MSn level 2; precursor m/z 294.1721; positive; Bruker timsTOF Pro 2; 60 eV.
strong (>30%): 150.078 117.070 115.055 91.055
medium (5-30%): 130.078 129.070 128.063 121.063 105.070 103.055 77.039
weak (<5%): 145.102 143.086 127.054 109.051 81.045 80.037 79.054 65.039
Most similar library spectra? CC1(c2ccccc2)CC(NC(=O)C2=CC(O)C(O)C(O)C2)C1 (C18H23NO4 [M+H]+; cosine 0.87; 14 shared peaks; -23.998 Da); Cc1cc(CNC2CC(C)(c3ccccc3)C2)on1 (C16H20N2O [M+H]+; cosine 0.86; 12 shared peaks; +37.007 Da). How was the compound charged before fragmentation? [M+H]+. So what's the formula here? C17H19N5. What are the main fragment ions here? 150.078 C6H8N5+, 130.078 C10H10+, 129.070 C10H9+, 128.063 C10H8+, 117.070 C9H9+, 115.055 C9H7+, 105.070 C8H9+, 91.055 C7H7+. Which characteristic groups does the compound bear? benzene ring. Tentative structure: Cc1nnc2ccc(NC3C(c4ccccc4)C3(C)C)nn12.
